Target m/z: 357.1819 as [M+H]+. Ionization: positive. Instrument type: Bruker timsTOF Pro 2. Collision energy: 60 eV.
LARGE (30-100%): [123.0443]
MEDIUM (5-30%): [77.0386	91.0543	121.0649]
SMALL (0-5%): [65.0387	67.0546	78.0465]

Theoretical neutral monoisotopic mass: 356.1736
Calculated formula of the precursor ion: C20H25N2O4+
Major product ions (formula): 123.0443 C7H7O2+; 121.0649 C8H9O+; 91.0543 C7H7+
Calculated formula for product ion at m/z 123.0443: C7H7O2+
Interpret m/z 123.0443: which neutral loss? C13H18N2O2
What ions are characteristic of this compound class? 91.0543 = benzyl/tropylium, 77.0386 = phenyl
What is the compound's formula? C20H24N2O4
What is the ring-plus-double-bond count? 10
What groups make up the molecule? amide; methoxy; benzene ring; piperazine; furan
Elucidated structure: COc1cccc(CC(=O)N2CCN(C(=O)c3oc(C)cc3C)CC2)c1
